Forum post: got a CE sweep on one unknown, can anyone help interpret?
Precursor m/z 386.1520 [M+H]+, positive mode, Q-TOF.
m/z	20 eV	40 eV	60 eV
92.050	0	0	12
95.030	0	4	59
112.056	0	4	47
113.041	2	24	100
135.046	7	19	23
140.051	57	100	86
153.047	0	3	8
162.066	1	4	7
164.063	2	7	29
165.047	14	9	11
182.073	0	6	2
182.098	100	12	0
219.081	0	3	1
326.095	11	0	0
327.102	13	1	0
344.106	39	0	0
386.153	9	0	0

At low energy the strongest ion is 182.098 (C10H13FNO+), but at high energy 113.041 (C6H6FO+) outgrows it.
1. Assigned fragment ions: 344.106 C17H15FN3O4+, 326.095 C17H13FN3O3+, 182.098 C10H13FNO+, 164.063 C8H7FN3+, 140.051 C7H7FNO+, 113.041 C6H6FO+, 112.056 C6H7FN+, 95.030 C6H4F+
2. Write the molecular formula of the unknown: C20H20FN3O4
3. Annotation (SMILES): c1cc(OC(C)C)c(NCc2noc(C3COc4ccccc4O3)n2)cc1F
